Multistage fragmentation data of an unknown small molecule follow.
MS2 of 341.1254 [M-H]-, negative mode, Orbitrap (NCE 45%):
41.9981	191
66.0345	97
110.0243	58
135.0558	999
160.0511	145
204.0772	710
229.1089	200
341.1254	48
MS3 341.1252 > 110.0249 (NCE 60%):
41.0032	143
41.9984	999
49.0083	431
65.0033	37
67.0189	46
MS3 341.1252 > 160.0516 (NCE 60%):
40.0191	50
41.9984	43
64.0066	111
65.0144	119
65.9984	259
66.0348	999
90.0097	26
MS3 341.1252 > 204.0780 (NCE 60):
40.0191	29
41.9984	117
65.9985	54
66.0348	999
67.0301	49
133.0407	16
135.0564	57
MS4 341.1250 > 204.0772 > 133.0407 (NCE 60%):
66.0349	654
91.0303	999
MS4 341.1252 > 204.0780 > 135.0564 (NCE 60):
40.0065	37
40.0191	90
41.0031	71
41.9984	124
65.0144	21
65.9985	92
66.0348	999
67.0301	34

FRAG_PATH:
C17H17N4O4- -(C12H13N3O2)-> C5H4NO2-
C17H17N4O4- -(C9H11NO3)-> C8H6N3O-
C17H17N4O4- -(C7H7NO2)-> C10H10N3O2- -(C3H5NO)-> C7H5N2O-
C17H17N4O4- -(C7H7NO2)-> C10H10N3O2- -(C3H3NO)-> C7H7N2O-
What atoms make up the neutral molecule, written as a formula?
C17H18N4O4
Structure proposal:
O=C(c1ccoc1)N1CCN(C(=O)c2cc(=O)[nH]c(C3CC3)n2)CC1
